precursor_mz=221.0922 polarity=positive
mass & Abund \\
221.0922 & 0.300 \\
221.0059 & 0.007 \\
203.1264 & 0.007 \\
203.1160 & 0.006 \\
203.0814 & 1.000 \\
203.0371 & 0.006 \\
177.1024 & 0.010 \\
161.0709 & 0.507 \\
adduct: [M+H]+
neutral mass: 220.0848
formula: C11H12N2O3
fragments: 203.0814 C11H11N2O2+, 161.0709 C9H9N2O+
smiles: Cn1c(=O)n(CCC(=O)O)c2ccccc21
instrument: Orbitrap ID-X
collision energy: 15% (normalized)
